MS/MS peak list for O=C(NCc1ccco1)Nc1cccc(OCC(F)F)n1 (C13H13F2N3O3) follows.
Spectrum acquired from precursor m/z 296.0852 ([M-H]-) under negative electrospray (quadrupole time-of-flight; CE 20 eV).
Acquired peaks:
[
92.014 / 0.07 C5H2NO-
133.041 / 1.00 C7H5N2O-
173.053 / 0.75 C7H7F2N2O-
]
